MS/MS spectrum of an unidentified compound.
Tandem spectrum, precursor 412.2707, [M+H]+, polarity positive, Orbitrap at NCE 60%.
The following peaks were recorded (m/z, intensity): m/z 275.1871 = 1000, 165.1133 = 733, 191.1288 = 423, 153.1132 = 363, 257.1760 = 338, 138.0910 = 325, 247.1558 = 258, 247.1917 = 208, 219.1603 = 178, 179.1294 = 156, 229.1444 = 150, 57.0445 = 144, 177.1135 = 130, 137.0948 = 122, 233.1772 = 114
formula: C23H33N5O2
name: N-(4-ethoxyphenyl)-3-{1-[6-(propylamino)pyrimidin-4-yl]piperidin-4-yl}propanamide
smiles: CCCNc1cc(N2CCC(CCC(=O)Nc3ccc(OCC)cc3)CC2)ncn1
